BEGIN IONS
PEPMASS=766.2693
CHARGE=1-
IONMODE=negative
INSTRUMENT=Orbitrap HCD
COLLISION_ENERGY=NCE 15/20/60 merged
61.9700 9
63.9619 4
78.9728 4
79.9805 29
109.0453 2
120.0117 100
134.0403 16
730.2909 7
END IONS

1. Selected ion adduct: [M+Cl]-
2. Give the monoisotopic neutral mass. 731.3000
3. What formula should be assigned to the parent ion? C35H46ClFN5O9S-
4. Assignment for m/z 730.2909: C35H45FN5O9S-
5. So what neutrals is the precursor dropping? ClH (hydrogen chloride) to 730.2909
6. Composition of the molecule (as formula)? C35H46FN5O9S
7. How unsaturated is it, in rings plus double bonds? 15
8. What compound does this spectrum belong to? Danoprevir
9. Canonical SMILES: CC(C)(C)OC(=O)NC1CCCCCC=CC2CC2(C(=O)NS(=O)(=O)C2CC2)NC(=O)C2CC(OC(=O)N3Cc4cccc(F)c4C3)CN2C1=O
